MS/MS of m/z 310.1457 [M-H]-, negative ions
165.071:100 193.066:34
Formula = C19H21NO3
Precursor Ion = C19H20NO3-
Name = rac-N-[(3R,4S)-3-hydroxyoxan-4-yl]-2'-methyl-[1,1'-biphenyl]-2-carboxamide
Smiles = Cc1ccccc1-c1ccccc1C(=O)NC1CCOCC1O
Instrument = Bruker timsTOF Pro 2
Collision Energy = 60 eV
Ccs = 173.8
